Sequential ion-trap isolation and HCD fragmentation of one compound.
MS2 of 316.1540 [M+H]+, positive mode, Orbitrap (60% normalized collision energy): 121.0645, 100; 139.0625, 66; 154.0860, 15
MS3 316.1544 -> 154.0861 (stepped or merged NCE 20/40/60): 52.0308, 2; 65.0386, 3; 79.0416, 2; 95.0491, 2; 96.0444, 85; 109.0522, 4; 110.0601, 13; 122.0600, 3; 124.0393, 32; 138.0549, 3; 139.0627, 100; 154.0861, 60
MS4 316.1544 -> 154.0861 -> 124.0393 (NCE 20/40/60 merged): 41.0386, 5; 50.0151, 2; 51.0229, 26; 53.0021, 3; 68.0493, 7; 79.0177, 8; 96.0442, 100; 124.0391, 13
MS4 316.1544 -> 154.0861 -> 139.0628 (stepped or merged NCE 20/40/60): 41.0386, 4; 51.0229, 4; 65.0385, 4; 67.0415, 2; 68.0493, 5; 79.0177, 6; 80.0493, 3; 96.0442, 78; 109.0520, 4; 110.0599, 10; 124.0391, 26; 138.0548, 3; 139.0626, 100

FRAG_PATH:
C18H22NO4+ -(C10H10O2)-> C8H12NO2+ -(C2H6)-> C6H6NO2+
C18H22NO4+ -(C10H10O2)-> C8H12NO2+ -(CH3)-> C7H9NO2+
1. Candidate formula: C18H21NO4
2. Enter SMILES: COc1ccc(CCC(=O)Nc2cc(OC)ccc2OC)cc1
